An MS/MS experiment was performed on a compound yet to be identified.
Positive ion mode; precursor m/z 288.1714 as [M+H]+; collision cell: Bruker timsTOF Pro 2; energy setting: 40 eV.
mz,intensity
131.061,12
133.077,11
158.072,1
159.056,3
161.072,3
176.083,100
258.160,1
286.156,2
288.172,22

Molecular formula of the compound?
C16H21N3O2
Identify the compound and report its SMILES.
Cc1cn2ccc(C(=O)NC3CCC(CO)CC3)cc2n1
